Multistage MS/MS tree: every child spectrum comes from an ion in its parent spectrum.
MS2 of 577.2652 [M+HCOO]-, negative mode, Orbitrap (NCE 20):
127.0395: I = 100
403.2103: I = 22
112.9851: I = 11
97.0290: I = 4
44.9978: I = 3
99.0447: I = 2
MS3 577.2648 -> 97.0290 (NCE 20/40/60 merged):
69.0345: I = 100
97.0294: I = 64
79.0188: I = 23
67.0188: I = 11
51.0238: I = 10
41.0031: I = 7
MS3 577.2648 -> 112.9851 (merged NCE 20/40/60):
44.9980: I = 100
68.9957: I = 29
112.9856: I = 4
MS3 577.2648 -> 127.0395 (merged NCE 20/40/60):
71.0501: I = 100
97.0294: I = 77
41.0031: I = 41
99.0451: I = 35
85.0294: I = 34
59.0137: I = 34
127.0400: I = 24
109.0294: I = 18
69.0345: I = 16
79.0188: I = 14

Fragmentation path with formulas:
C30H41O11- -(C25H36O9)-> C5H5O2-
C30H41O11- -(C24H34O8)-> C6H7O3-
Formula: C29H40O9
Class: Steroid lactones
Smiles: CC1CC(O)C2(O)OC3CC4(C=O)C(CCC5C4CCC4(C)C(C6=CC(=O)OC6)CCC54O)CC3OC2O1
